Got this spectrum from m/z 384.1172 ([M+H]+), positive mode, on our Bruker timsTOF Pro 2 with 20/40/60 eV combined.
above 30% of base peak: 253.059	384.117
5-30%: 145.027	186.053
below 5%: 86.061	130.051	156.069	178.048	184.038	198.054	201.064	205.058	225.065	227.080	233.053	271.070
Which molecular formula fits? C17H16F3N3O4. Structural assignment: Cc1c(C(=O)N2CCOCC2C(=O)O)cnn1-c1cccc(C(F)(F)F)c1.
